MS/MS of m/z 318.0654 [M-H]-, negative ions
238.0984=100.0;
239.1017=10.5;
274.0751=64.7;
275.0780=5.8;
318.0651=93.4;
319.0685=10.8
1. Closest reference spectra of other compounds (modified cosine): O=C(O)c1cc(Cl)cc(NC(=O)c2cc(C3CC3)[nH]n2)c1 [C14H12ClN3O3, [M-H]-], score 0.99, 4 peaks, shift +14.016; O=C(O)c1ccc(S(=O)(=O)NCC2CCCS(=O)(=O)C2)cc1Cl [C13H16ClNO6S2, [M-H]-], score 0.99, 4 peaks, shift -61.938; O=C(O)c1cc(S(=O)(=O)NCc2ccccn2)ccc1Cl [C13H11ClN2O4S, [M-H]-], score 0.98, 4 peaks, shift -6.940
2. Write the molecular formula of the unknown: C15H14ClN3O3
3. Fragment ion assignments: 274.0751 C14H13ClN3O-; 238.0984 C14H12N3O-
4. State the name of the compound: 3-chloro-5-(4,5,6,7-tetrahydro-1H-indazole-3-amido)benzoic acid
5. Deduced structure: c1(NC(=O)c2n[nH]c3c2CCCC3)cc(Cl)cc(C(=O)O)c1
6. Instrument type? Bruker timsTOF Pro 2
7. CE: 20 eV
8. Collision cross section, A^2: 176.3
